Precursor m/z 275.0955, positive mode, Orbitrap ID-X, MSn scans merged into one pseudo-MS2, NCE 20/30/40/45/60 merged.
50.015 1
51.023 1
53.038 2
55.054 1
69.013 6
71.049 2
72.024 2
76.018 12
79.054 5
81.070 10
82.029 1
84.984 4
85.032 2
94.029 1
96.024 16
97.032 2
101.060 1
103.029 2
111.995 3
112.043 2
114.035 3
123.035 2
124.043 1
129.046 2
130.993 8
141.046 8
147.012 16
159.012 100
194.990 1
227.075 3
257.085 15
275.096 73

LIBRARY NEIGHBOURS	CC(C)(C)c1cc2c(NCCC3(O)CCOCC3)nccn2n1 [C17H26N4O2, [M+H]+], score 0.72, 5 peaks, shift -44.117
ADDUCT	[M+H]+
CANDIDATE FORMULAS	C12H16ClFN2O2 (-0.8 ppm), C7H17Cl2FN6 (+2.4 ppm), C7H13F3N4O4 (-2.4 ppm), C8H17F2N2O4P (-4.3 ppm); 16 CHNOPSFCl formulas within 5 ppm
FORMULA	C12H16ClFN2O2
NEUTRAL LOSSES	H2O (water) to 257.085
SMILES	c1ncc(Cl)c(NCCC2(O)CCOCC2)c1F
